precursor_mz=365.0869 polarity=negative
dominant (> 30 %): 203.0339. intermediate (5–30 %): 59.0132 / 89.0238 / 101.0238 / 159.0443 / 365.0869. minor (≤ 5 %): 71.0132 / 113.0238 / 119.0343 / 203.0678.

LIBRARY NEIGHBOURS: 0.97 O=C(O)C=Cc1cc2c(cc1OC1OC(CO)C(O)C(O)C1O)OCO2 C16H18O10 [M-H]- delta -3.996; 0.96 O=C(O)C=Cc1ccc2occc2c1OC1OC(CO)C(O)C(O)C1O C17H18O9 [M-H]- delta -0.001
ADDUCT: [M-H]-
NEUTRAL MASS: 366.0951
CANDIDATE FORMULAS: C13H22F4O3S2 (-1.3 ppm), C9H13F3N10OS (-1.3 ppm), C19H15FN4OS (-2.4 ppm), C17H18O9 (-2.5 ppm), C11H17ClF2N8S (-3.2 ppm); 74 CHNOPSFCl formulas within 5 ppm
FORMULA: C17H18O9
SMILES: O=C(O)C=Cc1cc2ccoc2cc1OC1OC(CO)C(O)C(O)C1O
NAME: Psoralenoside
REPORTED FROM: Cullen corylifolium, Cullen plicatum
INSTRUMENT: Orbitrap ID-X
COLLISION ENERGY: NCE 20
